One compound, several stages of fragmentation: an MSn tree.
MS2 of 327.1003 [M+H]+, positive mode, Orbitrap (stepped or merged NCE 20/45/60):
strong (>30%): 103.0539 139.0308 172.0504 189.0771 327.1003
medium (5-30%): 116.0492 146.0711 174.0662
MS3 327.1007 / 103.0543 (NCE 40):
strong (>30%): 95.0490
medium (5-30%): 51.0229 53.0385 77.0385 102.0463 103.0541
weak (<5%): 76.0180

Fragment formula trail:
C17H16ClN4O+, minus C9H9ClN4O gives C8H7+
{"formula": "C17H15ClN4O", "smiles": "n1cc(C(=O)NC(C)c2ccc(Cl)cc2)c(-c2cccnc2)[nH]1"}
